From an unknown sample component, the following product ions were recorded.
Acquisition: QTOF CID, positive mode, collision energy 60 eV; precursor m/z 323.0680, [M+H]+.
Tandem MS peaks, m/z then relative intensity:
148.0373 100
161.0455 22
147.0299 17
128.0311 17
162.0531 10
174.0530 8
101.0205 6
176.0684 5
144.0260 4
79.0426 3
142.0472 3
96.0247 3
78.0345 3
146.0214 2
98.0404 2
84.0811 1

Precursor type [M+H]+; M(neutral) = 323.0680 - 1.0073 = 322.0607 Da.
93 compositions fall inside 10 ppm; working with C12H13F3N2O3S (+2.6 ppm; RDBE 6).
Sub-formulas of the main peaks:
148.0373 C6H5F3N+, loss of C6H9NO3S
128.0311 C6H4F2N+, loss of C6H10FNO3S
Likely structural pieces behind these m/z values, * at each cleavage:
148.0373 *c1ccncc1C(F)(F)F
Match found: C12H13F3N2O3S / CC1CN(C(=O)c2ccncc2C(F)(F)F)CCS1(=O)=O
